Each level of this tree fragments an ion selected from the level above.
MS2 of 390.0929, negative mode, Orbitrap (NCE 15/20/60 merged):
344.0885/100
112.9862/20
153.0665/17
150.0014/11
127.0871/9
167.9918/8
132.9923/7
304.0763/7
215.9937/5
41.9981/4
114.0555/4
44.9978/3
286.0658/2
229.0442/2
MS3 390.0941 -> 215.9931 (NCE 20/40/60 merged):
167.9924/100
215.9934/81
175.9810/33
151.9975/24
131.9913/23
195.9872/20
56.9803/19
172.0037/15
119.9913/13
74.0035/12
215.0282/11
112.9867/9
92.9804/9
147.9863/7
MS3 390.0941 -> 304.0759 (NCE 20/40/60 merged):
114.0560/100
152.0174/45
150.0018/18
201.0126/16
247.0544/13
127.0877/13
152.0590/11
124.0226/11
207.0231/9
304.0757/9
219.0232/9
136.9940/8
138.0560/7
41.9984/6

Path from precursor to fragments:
C15H18F2N3O5S- -(C7H14N2O3)-> C8H4F2NO2S-
C15H18F2N3O5S- -(CH4F2O2)-> C14H14N3O3S-
1. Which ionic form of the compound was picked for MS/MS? [M+HCOO]-
2. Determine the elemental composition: C14H17F2N3O3S
3. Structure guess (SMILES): CNC(=O)C1CCCN1C(=O)CNC(=O)c1ccsc1C(F)F
